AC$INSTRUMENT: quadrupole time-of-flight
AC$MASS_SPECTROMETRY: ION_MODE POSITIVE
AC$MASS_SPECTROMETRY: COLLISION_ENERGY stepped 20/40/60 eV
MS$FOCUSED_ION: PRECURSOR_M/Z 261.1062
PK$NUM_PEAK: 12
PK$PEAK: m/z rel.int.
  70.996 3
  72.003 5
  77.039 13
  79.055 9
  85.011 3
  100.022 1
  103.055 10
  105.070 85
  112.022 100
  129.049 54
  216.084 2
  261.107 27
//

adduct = [M+H]+
formula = C14H16N2OS
smiles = Cc1ccc(CC(=O)NCc2nc(C)cs2)cc1
